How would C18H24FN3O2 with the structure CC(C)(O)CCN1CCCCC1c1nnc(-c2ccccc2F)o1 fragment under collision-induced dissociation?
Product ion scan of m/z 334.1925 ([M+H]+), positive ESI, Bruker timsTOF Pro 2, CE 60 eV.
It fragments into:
69.0706 39 C5H9+
70.0660 58 C4H8N+
84.0816 482 C5H10N+
85.0656 82 C5H9O+
94.0659 21
96.0815 999 C6H10N+
114.0919 533 C6H12NO+
152.1440 41 C10H18N+
170.1546 603 C10H20NO+
